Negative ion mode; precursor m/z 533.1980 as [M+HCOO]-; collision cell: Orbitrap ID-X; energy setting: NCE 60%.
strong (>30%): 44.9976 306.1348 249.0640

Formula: C26H28N6O2S
Fragments: 306.1348 C17H16N5O-
Smiles: CCCCOc1ccc(-c2cc3c4nnc(CCC(=O)NCCc5cccs5)n4ccn3n2)cc1
